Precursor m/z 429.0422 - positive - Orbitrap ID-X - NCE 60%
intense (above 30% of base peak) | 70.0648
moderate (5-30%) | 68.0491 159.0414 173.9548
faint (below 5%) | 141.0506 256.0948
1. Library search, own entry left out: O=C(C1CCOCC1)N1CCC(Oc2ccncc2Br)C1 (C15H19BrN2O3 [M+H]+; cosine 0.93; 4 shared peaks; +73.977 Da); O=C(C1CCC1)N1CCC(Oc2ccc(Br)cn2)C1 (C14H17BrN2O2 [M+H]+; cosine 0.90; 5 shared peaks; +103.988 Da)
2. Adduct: [M+H]+
3. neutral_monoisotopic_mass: 428.0347
4. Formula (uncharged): C18H16BrF3N2O2
5. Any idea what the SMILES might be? n1cc(Br)ccc1OC1CCN(C(=O)Cc2cccc(C(F)(F)F)c2)C1
